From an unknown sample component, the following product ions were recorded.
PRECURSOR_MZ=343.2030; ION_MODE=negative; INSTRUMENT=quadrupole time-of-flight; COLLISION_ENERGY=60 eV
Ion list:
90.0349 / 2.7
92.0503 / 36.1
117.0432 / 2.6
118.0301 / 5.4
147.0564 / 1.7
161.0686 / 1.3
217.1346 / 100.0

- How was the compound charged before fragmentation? [M-H]-
- Elemental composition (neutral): C20H28N2O3
- Canonical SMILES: O=C(CCC1CCCO1)Nc1ccc(C(=O)N2CCCCCC2)cc1
- Can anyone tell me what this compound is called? N-[4-(azepane-1-carbonyl)phenyl]-3-(oxolan-2-yl)propanamide
